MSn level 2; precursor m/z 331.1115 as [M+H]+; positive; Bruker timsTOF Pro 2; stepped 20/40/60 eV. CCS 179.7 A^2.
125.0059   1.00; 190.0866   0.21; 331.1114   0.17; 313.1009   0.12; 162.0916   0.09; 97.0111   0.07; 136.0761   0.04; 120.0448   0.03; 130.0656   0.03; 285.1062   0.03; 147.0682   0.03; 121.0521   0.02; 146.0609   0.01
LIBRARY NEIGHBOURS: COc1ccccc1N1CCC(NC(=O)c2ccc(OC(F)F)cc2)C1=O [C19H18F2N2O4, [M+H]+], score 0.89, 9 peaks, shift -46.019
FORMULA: C17H18N2O3S
FRAGMENTS: 313.1009 C17H17N2O2S+, 190.0866 C11H12NO2+, 162.0916 C10H12NO+, 136.0761 C8H10NO+, 130.0656 C9H8N+, 125.0059 C6H5OS+, 120.0448 C7H6NO+, 97.0111 C5H5S+
RDBE: 10
SMILES: C(=O)(NC1CCN(c2ccccc2OC)C1=O)c1cc(C)cs1
NAME: N-[1-(2-methoxyphenyl)-2-oxopyrrolidin-3-yl]-4-methylthiophene-2-carboxamide
